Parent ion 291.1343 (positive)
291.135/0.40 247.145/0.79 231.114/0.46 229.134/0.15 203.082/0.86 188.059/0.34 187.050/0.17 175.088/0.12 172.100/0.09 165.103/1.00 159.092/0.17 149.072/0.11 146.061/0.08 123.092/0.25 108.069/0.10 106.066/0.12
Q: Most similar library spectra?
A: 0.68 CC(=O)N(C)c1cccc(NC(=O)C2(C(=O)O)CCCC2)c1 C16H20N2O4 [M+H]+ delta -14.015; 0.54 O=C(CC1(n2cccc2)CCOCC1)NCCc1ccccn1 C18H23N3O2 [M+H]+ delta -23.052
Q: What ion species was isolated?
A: [M+H]+
Q: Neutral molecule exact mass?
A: 290.1267
Q: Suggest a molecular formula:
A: C15H18N2O4
Q: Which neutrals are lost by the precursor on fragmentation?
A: CO2 (carbon dioxide) to 247.145
Q: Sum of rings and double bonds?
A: 8
Q: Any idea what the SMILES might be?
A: CC(=O)N(C)c1cccc(NC(=O)C2(C(=O)O)CCC2)c1
Q: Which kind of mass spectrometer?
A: Bruker timsTOF Pro 2
Q: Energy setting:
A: 20/40/60 eV combined
Q: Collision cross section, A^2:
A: 176.2
